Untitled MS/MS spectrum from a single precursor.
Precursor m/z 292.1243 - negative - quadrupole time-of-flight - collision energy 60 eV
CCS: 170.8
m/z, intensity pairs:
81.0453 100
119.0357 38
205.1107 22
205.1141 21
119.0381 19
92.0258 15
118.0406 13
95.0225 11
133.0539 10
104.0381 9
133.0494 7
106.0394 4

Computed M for [M-H]-: 292.1243 + 1.0073 = 293.1316
Candidates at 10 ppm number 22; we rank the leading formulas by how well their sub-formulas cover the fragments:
C13H19N5OS +1.9 ppm, 96%
C13H16FN5O2 +9.5 ppm, 96%
C8H14F3N9 -2.9 ppm, 85%
C10H17F2N5O3 +5.6 ppm, 81%
C10H20FN5O2S -2.0 ppm, 80%
No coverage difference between C13H19N5OS and C13H16FN5O2 was observed; formula = C13H19N5OS (+1.9 ppm, RDBE 7).
Fragment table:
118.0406 C6H4N3-, loss of C7H14N2OS
104.0381 C6H4N2-, loss of C7H14N3OS
81.0453 C4H5N2-, loss of C9H13N3OS
Each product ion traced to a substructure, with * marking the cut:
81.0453 *c1cnn(C)c1
Conclusion: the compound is CCc1nsc(NC2CCCOC2c2cnn(C)c2)n1, formula C13H19N5OS.
